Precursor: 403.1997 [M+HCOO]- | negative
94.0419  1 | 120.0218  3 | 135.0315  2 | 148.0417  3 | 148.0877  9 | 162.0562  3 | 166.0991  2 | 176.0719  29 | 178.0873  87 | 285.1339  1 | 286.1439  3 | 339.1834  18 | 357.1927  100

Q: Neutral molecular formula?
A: C19H26N4O3
Q: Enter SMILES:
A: CC(C)Oc1ccc(C(=O)NCC2CC(c3nncn3C)CC2O)cc1
Q: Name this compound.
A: N-{[(1R,2R,4S)-2-hydroxy-4-(4-methyl-4H-1,2,4-triazol-3-yl)cyclopentyl]methyl}-4-(propan-2-yloxy)benzamide
Q: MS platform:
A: Bruker timsTOF Pro 2
Q: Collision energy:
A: 40 eV
Q: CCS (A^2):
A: 202.2
